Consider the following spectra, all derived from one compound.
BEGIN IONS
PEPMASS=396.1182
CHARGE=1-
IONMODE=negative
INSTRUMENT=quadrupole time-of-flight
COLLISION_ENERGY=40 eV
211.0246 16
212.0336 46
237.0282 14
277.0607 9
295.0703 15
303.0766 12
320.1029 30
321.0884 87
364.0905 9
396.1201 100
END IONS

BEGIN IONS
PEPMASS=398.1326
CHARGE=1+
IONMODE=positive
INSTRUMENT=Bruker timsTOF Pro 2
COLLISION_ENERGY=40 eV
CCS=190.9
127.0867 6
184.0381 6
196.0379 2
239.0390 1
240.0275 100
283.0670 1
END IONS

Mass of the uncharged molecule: 397.1255 from 396.1182 as [M-H]-, 397.1253 from 398.1326 as [M+H]+.
1. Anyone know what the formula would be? C18H18F3N3O4
2. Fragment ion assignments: from the [M-H]- precursor, 364.0905 C17H13F3N3O3-, 295.0703 C14H10F3N2O2-, 277.0607 C16H9N2O3-, 237.0282 C11H4F3N2O-, 212.0336 C10H5F3NO-
3. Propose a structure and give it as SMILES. COC(=O)N1CCN(C(=O)c2cc3ccc(C(F)(F)F)cc3[nH]c2=O)CC1C
